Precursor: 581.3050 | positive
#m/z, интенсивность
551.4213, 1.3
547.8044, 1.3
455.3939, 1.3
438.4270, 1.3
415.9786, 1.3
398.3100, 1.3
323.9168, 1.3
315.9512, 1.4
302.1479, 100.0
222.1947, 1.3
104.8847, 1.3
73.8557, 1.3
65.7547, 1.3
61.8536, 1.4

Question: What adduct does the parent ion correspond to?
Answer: [2M+Na]+
Question: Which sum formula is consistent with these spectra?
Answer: C14H21N3O3
Question: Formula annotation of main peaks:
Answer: 302.1479 C14H21N3NaO3+
Question: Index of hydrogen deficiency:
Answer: 6
Question: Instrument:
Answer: Bruker timsTOF Pro 2
Question: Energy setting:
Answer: 20 eV
Question: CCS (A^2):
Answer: 247.7
